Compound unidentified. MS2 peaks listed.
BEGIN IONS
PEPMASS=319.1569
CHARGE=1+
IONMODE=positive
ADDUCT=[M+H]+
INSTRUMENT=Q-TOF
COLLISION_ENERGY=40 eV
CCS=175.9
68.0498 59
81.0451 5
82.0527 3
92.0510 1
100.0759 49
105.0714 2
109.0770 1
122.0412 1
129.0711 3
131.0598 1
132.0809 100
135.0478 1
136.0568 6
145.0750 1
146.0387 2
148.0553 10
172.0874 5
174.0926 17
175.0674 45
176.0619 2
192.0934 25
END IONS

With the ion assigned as [M+H]+, the free molecule has mass 319.1569 - 1.0073 = 318.1496.
Taking C16H19FN4O2 from the 38 candidates at 10 ppm (+1.3 ppm error, RDBE 9).
Peak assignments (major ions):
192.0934 C10H11FN3+, loss of C6H9NO2
175.0674 C10H8FN2+, loss of C6H12N2O2
172.0874 C10H10N3+, loss of C6H10FNO2
100.0759 C5H10NO+, loss of C11H10FN3O
68.0498 C4H6N+, loss of C12H14FN3O2
Substructure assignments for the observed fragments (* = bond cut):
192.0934 *Nc1cnn(-c2ccccc2F)c1C
175.0674 *c1cnn(-c2ccccc2F)c1C
172.0874 *Nc1cnn(-c2ccccc2*)c1C
100.0759 *C1CC(OC)CN1
Matched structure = (2R,4R)-N-[1-(2-fluorophenyl)-5-methyl-1H-pyrazol-4-yl]-4-methoxypyrrolidine-2-carboxamide, C16H19FN4O2, c1nn(-c2ccccc2F)c(C)c1NC(=O)C1CC(OC)CN1
